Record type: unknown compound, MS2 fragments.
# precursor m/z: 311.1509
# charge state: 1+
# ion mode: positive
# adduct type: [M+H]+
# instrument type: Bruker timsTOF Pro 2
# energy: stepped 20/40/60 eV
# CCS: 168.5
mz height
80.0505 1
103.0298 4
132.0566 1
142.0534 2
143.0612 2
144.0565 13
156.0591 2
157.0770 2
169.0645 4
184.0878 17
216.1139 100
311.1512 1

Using [M+H]+, the arithmetic 311.1509 - 1.0073 gives 310.1436 Da for M.
Of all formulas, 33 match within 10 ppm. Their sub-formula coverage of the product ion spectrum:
C17H18N4O2 +2.1 ppm, 100%
C10H15FN10O +7.1 ppm, 100%
C12H16F2N8 -9.6 ppm, 99%
Tie-break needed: C17H18N4O2 = C10H15FN10O on fragment coverage. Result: C17H18N4O2 (+2.1 ppm, RDBE 11).
Product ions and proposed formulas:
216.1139 C12H14N3O+, loss of C5H5NO
184.0878 C11H10N3+, loss of C6H9NO2
144.0565 C8H6N3+, loss of C9H13NO2
103.0298 C6H3N2+, loss of C11H16N2O2
Q: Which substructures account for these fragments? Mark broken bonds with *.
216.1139 *CC1CC(OC)CN1c1cccc(C#N)n1
184.0878 *CC1CC(*)CN1c1cccc(C#N)n1
103.0298 *c1cccc(C#N)n1
It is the C17H18N4O2 compound drawn as COC1CC(COc2cccnc2)N(c2cccc(C#N)n2)C1.
